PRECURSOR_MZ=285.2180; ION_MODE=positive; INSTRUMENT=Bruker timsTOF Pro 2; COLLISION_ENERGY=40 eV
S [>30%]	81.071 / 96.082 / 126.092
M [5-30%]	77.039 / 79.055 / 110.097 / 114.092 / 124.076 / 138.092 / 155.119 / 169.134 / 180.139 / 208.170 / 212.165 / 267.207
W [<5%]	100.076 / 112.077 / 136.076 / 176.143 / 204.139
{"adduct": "[M+H]+", "neutral_mass": "284.2100", "precursor_ion": "C15H29N2O3+", "fragments": "169.134 C9H17N2O+; 155.119 C8H15N2O+; 138.092 C8H12NO+; 126.092 C7H12NO+; 124.076 C7H10NO+; 96.082 C6H10N+; 81.071 C6H9+; 79.055 C6H7+", "formula": "C15H28N2O3", "rdbe": "3", "groups": "amide, alcohol, methoxy, tertiary amine, piperidine", "smiles": "CNC(=O)CC1(O)CCCN(CC2(COC)CCC2)C1"}
